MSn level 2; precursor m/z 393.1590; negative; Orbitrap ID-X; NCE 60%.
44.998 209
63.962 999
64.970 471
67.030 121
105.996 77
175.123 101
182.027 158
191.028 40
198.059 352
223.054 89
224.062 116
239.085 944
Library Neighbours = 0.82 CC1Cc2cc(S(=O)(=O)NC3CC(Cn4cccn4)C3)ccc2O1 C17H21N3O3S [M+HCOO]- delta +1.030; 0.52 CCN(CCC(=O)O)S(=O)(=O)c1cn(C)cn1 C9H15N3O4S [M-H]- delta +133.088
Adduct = [M+HCOO]-
Formula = C17H24N4O2S
Fragments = 239.085 C11H15N2O2S-; 224.062 C10H12N2O2S-; 223.054 C10H11N2O2S-; 198.059 C9H12NO2S-; 182.027 C8H8NO2S-; 67.030 C3H3N2-; 64.970 HO2S-; 63.962 O2S-
Smiles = Cc1ccc(S(=O)(=O)NC2CC(Cn3cccn3)C2)cc1N(C)C
